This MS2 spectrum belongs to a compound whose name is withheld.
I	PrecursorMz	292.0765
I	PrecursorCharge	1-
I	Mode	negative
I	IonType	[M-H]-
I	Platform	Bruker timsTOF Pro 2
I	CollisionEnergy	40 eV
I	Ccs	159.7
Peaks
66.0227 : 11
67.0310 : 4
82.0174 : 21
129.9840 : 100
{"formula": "C13H15N3O3S", "smiles": "O=S(=O)(Nc1ccccc1OCC1CC1)c1cn[nH]c1"}
